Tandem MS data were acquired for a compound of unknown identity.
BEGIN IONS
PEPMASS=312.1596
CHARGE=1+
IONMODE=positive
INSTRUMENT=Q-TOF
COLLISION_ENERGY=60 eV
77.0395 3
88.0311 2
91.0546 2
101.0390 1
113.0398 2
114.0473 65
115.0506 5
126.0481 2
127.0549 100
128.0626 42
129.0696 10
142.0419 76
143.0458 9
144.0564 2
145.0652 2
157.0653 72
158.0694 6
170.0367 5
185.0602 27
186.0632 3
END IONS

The [M+H]+ assignment implies a neutral mass of 312.1596 - 1.0073 = 311.1523 Da.
Tolerance 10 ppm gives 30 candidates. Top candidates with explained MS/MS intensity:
C19H21NO3 +0.6 ppm, 91%
C12H21N7OS -1.6 ppm, 91%
C13H22N5O2P +3.9 ppm, 87%
C12H18FN7O2 +5.5 ppm, 90%
C15H17N7O +9.2 ppm, 90%
Fragments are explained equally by C19H21NO3 and C12H21N7OS; identified formula C19H21NO3 (+0.6 ppm, RDBE 10).
Main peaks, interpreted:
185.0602 C12H9O2+, loss of C7H13NO
170.0367 C11H6O2+, loss of C8H16NO
157.0653 C11H9O+, loss of C8H13NO2
142.0419 C10H6O+, loss of C9H16NO2
128.0626 C10H8+, loss of C9H14NO3
127.0549 C10H7+, loss of C9H15NO3
114.0473 C9H6+, loss of C10H16NO3
These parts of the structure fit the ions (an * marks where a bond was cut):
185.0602 *C(=O)c1ccc(OC)c2ccccc12
170.0367 *Oc1ccc(C(*)=O)c2ccccc12
157.0653 *c1ccc(OC)c2ccccc12
142.0419 *Oc1ccc(*)c2ccccc12
Everything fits COc1ccc(C(=O)N2CCC(O)(C3CC3)C2)c2ccccc12, a C19H21NO3 molecule.
